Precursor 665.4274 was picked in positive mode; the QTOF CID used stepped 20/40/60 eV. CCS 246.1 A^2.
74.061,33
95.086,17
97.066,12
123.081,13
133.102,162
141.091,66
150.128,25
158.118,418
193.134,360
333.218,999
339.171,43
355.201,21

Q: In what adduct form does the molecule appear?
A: [2M+H]+
Q: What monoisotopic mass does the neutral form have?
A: 332.2100
Q: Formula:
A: C19H28N2O3
Q: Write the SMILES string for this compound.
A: Cc1cccc(C)c1CCNC(=O)NC1CCOC2(CCOC2)C1
